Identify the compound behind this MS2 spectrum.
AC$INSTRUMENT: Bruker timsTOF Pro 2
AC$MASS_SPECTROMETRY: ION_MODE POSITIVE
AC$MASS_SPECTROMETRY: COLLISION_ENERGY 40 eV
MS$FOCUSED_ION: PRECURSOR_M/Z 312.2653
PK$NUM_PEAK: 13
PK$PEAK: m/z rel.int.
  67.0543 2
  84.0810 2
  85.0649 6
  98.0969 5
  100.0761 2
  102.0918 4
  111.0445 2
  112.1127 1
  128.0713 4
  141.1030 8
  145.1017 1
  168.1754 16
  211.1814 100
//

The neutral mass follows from [M+H]+ as 312.2653 - 1.0073 = 311.2580 Da.
Considering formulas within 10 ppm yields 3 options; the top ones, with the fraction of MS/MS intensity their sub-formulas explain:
C17H33N3O2 +2.4 ppm, 99%
C10H30FN9O +7.4 ppm, 3%
C12H31F2N7 -9.2 ppm, 0%
The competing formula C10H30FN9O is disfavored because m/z 168.1754, explained by C17H33N3O2 as C11H22N+, is not a subformula ion of it.
C17H33N3O2 (+2.4 ppm, RDBE 3) gives the best fit to the product ions.
Fragment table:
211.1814 C12H23N2O+, loss of C5H11NO
168.1754 C11H22N+, loss of C6H12N2O2
141.1030 C7H13N2O+, loss of C10H21NO
98.0969 C6H12N+, loss of C11H22N2O2
85.0649 C5H9O+, loss of C12H25N3O
Each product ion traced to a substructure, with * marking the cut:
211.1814 *C(=O)NCC1CCN(CCC(C)C)CC1
168.1754 *CC1CCN(CCC(C)C)CC1
85.0649 *CCCC(*)CO
Matched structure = (2S)-2-(hydroxymethyl)-N-{[1-(3-methylbutyl)piperidin-4-yl]methyl}pyrrolidine-1-carboxamide, C17H33N3O2, CC(C)CCN1CCC(CNC(=O)N2CCCC2CO)CC1
